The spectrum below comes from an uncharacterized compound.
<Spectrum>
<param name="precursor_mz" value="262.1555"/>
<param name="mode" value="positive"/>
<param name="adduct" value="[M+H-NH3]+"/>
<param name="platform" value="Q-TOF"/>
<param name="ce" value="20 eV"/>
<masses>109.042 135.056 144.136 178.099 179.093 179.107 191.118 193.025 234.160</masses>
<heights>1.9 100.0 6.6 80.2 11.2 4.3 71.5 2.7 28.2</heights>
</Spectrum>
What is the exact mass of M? 278.1743. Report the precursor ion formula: C14H20N3O2+. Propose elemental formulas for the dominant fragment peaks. 191.118 C11H15N2O+; 178.099 C9H12N3O+; 135.056 C7H7N2O+. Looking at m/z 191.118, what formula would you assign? C11H15N2O+. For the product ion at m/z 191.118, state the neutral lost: C3H5NO. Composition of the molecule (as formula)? C14H22N4O2. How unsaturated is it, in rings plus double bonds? 6. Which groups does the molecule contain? amide, pyrazole. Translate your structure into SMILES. n1(C(C)(C)C)nc(C2CC2)cc1C(=O)NC(C)C(N)=O.
